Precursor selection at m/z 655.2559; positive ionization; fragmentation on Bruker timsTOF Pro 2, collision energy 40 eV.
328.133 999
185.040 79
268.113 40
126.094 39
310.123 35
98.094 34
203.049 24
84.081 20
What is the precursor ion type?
[2M+H]+
Determine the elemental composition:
C14H21N3O4S
Which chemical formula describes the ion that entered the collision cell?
C28H43N6O8S2+
Compound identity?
2-(1-{[6-(dimethylamino)pyridin-3-yl]sulfonyl}piperidin-2-yl)acetic acid
Best-matching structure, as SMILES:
CN(C)c1ccc(S(=O)(=O)N2CCCCC2CC(=O)O)cn1
